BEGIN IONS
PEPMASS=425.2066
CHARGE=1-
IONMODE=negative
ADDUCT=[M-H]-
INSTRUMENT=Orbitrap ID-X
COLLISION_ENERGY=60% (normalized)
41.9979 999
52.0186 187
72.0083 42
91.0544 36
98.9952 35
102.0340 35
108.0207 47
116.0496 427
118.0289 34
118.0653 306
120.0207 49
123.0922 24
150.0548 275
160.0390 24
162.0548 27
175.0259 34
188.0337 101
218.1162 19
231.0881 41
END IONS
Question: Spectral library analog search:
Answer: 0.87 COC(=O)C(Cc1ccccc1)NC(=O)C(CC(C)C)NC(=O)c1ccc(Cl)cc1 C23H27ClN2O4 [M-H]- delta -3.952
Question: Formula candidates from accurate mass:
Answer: C27H32ClFO (+3.1 ppm), C18H28F2N8S (+3.1 ppm), C20H40ClO3PS (+3.4 ppm), C24H30N2O5 (-3.7 ppm); 55 CHNOPSFCl formulas within 5 ppm
Question: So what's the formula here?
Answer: C24H30N2O5
Question: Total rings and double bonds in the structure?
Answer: 11
Question: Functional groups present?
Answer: ester, amide, methoxy, benzene ring
Question: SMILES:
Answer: O=C(NC(Cc1ccccc1)C(=O)OC)C(CC(C)C)NC(=O)c1ccc(OC)cc1
